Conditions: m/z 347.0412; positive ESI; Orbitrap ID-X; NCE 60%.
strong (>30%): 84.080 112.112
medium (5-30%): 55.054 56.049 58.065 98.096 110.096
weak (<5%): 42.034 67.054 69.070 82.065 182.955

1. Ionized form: [M+H]+
2. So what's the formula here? C13H19BrN2O2S
3. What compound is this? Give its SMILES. CCN1CCCC1CNS(=O)(=O)c1ccc(Br)cc1
